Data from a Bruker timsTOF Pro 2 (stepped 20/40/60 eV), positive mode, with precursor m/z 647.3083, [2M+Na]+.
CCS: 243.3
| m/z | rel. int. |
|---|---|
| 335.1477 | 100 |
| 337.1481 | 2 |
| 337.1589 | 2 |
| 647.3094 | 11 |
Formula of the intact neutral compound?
C17H20N4O2
Assign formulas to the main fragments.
335.1477 C17H20N4NaO2+
Calc. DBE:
10
